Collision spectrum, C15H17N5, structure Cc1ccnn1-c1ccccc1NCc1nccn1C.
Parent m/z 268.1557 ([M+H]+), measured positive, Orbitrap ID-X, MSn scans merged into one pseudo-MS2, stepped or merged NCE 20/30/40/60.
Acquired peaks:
msms = [(42.0339,0.10),(54.0338,0.27),(95.0602,1.00,"C5H7N2+"),(145.0759,0.07,"C9H9N2+"),(169.0761,0.09,"C11H9N2+"),(186.1026,0.12,"C11H12N3+"),(268.1556,0.06,"C15H18N5+")]
